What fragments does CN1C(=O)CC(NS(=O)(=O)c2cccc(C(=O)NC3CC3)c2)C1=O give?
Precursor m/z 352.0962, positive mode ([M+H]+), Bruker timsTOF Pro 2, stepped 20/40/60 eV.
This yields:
mz 75.0242 intens 36; mz 105.0347 intens 49; mz 127.0509 intens 87; mz 132.0451 intens 28; mz 168.9964 intens 44; mz 196.0069 intens 25; mz 295.0391 intens 1000; mz 313.0495 intens 131; mz 352.0969 intens 37.
